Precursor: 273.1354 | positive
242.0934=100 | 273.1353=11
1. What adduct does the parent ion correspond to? [M+H]+
2. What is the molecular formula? C14H16N4O2
3. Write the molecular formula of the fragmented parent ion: C14H17N4O2+
4. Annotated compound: 1-methyl-N-[2-methyl-5-(methylcarbamoyl)phenyl]-1H-imidazole-5-carboxamide
5. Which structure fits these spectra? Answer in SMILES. CNC(=O)c1ccc(C)c(NC(=O)c2cncn2C)c1
6. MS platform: Bruker timsTOF Pro 2
7. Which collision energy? 20 eV
8. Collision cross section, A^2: 163.5
